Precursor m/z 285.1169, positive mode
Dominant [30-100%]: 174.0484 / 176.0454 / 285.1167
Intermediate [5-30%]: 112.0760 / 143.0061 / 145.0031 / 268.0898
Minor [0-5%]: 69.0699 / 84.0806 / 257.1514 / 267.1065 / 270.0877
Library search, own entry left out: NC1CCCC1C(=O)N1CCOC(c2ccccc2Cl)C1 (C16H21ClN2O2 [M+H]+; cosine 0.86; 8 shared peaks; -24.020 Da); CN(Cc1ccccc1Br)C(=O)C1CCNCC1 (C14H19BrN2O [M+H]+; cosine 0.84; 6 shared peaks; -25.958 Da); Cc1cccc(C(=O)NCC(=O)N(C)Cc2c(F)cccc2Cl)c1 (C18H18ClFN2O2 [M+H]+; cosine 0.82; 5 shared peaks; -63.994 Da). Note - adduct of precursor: [M+H]+. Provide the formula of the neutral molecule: C14H18ClFN2O. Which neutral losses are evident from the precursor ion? H3N (ammonia) to 268.0898. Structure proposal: CN(Cc1ccc(F)cc1Cl)C(=O)C1CCCC1N. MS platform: Bruker timsTOF Pro 2. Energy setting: 20 eV. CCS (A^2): 163.9.
